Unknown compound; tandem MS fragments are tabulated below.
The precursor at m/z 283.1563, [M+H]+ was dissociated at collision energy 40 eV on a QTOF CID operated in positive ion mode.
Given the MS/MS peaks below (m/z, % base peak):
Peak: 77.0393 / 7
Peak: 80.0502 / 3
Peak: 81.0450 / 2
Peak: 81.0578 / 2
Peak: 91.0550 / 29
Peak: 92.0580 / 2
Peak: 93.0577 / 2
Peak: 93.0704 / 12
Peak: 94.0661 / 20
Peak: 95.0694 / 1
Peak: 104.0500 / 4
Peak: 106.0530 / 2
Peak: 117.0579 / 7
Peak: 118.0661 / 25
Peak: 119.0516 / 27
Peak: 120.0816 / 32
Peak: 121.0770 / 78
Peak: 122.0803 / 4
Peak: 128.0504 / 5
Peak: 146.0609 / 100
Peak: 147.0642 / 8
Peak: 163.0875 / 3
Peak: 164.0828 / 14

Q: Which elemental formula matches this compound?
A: C16H18N4O
Q: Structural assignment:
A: O=C(NC1CCc2[nH]ncc2C1)N1Cc2ccccc2C1
